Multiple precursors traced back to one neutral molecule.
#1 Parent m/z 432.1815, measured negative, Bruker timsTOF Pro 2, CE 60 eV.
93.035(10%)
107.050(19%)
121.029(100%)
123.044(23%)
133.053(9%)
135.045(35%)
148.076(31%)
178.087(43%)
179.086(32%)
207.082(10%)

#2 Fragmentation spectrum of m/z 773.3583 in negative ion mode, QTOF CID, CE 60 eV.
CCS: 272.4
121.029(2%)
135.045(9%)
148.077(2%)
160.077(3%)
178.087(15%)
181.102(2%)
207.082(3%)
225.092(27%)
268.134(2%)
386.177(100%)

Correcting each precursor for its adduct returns 387.1833 from 432.1815 as [M+HCOO]-; 387.1828 from 773.3583 as [2M-H]-.
FORMULA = C25H25NO3
FRAGMENTS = from the [M+HCOO]- precursor, 179.086 C14H11-; 178.087 C10H12NO2-; 148.076 C9H10NO-; 135.045 C8H7O2-; 121.029 C7H5O2-
SMILES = O=C(CC(c1ccccc1)c1ccccc1)N1CCOC(c2cccc(O)c2)C1
